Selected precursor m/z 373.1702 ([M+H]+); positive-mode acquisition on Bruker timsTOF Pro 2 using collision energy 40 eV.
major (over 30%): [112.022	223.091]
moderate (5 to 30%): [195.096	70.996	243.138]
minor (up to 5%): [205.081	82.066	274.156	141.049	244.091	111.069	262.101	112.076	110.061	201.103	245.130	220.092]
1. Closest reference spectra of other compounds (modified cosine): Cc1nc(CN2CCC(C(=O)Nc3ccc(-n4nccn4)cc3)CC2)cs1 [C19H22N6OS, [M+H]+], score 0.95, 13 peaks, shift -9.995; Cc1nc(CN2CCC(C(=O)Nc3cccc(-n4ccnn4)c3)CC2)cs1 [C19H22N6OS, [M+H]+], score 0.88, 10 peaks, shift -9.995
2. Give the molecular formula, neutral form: C19H24N4O2S
3. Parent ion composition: C19H25N4O2S+
4. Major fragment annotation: 223.091 C11H15N2OS+; 205.081 C11H13N2S+; 195.096 C10H15N2S+; 112.022 C5H6NS+; 82.066 C5H8N+
5. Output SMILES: CC(=O)Nc1ccc(NC(=O)C2CCN(Cc3csc(C)n3)CC2)cc1
